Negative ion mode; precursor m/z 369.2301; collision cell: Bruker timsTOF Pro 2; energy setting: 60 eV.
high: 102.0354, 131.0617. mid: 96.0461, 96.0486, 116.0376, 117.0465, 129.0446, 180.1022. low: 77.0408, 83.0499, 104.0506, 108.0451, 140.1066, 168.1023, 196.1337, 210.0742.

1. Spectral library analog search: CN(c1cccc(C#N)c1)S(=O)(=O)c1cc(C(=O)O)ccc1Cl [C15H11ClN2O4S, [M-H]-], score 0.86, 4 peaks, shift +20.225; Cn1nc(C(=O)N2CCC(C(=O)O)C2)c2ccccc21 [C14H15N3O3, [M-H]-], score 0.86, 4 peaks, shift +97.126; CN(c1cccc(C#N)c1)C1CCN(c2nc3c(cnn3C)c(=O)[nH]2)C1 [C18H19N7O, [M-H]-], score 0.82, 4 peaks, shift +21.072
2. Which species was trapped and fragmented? [M-H]-
3. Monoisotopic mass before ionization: 370.2369
4. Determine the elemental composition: C21H30N4O2
5. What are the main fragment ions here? 180.1022 C10H14NO2-; 168.1023 C9H14NO2-; 131.0617 C8H7N2-; 129.0446 C8H5N2-; 117.0465 C7H5N2-; 116.0376 C7H4N2-; 102.0354 C7H4N-; 96.0461 C5H6NO-
6. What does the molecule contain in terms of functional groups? amide; lactam; benzene ring; imidazole
7. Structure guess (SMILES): CCC(CC)N1CC(C(=O)NC(C)(C)c2nc3ccccc3n2C)CC1=O
